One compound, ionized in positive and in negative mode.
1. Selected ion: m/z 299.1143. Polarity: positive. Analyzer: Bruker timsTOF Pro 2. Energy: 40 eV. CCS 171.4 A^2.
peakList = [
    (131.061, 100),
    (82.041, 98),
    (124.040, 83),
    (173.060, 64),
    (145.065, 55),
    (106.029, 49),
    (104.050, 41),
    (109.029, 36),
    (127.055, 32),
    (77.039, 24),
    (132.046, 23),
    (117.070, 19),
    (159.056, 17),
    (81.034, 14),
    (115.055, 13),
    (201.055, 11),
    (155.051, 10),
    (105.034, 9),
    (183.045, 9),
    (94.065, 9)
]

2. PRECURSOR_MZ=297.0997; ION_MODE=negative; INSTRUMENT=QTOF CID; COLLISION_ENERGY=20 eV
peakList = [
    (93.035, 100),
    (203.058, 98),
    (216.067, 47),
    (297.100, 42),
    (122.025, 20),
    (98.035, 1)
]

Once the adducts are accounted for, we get 298.1070 from 299.1143 as [M+H]+, 298.1070 from 297.0997 as [M-H]-.
FORMULA: C15H14N4O3
FRAGMENTS: from the [M-H]- precursor, 216.067 C12H10NO3-, 203.058 C9H7N4O2-, 122.025 C6H4NO2-, 93.035 C6H5O-
SMILES: O=C(NCc1c[nH]nn1)c1occc1COc1ccccc1
